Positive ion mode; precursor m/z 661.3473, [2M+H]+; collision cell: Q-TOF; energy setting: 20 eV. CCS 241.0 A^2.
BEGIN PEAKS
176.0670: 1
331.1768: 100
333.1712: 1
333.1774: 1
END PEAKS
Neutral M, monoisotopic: 330.1692. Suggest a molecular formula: C17H22N4O3.
